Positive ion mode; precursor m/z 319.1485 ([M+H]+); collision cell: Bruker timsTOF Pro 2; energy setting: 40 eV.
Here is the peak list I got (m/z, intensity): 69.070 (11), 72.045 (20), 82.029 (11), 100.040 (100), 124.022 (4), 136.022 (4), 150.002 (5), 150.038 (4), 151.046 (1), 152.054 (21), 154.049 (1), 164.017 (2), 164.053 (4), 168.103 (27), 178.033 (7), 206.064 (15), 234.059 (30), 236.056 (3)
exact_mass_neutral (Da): 318.1402. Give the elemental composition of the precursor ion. C17H23N2O2S+. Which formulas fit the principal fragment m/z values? 234.059 C12H12NO2S+, 206.064 C11H12NOS+, 168.103 C9H14NO2+, 152.054 C8H10NS+, 100.040 C4H6NO2+, 82.029 C4H4NO+, 72.045 C3H6NO+, 69.070 C5H9+. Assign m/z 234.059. C12H12NO2S+. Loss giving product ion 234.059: C5H11N. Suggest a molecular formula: C17H22N2O2S. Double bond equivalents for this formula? 8. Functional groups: amide, thioether, benzene ring. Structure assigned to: N-(cyclobutylmethyl)-4-(3,4-dihydro-2H-1,4-benzothiazin-4-yl)-4-oxobutanamide. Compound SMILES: O=C(CCC(=O)N1CCSc2ccccc21)NCC1CCC1.
